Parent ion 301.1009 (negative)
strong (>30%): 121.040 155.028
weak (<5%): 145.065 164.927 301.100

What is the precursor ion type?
[M-H]-
Which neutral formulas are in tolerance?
C16H18N2O2S (-2.4 ppm), C18H19ClO2 (+2.7 ppm), C14H12F2N6 (-3.2 ppm), C12H21ClF2O4 (-4.9 ppm); 26 CHNOPSFCl formulas within 5 ppm
Formula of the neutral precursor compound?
C16H18N2O2S
How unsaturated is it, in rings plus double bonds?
9
Tentative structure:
CNC(=O)c1ccsc1NC(=O)Cc1ccc(C)cc1C
Instrument:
Orbitrap ID-X
CE:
NCE 30
